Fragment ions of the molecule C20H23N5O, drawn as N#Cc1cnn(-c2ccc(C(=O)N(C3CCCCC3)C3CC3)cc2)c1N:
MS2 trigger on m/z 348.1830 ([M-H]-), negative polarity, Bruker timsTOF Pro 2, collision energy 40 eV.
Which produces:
m/z (Th):
348.182 320.151 282.161 266.104 254.129 238.074 210.089 182.060 172.051 91.017 90.009 64.006
relative abundance:
0.476 0.053 0.135 0.037 0.065 0.166 0.021 0.353 0.039 0.181 1.000 0.021
CCS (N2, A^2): 193.9
